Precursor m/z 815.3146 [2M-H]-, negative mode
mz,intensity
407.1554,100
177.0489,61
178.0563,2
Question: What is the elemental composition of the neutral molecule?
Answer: C22H24N4O2S
Question: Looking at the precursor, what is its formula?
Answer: C44H47N8O4S2-
Question: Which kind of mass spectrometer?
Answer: Bruker timsTOF Pro 2
Question: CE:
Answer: 40 eV
Question: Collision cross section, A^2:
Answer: 280.7
